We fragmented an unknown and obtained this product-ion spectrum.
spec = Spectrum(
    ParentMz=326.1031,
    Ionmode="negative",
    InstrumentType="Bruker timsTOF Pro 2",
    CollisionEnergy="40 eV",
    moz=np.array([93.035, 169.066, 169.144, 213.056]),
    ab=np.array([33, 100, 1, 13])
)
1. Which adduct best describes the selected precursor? [M-H]-
2. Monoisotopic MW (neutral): 327.1107
3. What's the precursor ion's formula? C18H16NO5-
4. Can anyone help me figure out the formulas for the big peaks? 169.066 C12H9O-; 93.035 C6H5O-
5. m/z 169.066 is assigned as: C12H9O-
6. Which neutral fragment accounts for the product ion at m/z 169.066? C6H7NO4
7. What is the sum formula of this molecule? C18H17NO5
8. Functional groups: carboxylic acid, amide, benzene ring, morpholine
9. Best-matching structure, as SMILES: O=C(O)C1COCCN1C(=O)c1ccc(Oc2ccccc2)cc1
